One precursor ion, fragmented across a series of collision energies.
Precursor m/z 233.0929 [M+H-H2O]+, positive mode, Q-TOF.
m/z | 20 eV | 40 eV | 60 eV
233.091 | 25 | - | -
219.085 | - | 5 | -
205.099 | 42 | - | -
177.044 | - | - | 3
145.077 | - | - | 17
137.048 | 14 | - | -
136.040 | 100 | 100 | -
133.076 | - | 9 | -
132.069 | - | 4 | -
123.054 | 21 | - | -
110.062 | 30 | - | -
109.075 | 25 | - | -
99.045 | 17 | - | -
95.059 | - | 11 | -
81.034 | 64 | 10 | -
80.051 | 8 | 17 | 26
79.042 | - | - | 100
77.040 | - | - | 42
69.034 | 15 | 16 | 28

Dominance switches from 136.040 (C7H6NO2+) to 79.042 (C5H5N+) across the collision energy range.
fragments	205.099 C11H13N2O2+, 145.077 C9H9N2+, 137.048 C7H7NO2+, 136.040 C7H6NO2+, 123.054 C6H7N2O+, 110.062 C6H8NO+, 109.075 C6H9N2+, 99.045 C5H7O2+
formula	C12H14N2O4
smiles	O=C(O)CC1(NC(=O)c2cc(C3CC3)on2)CC1
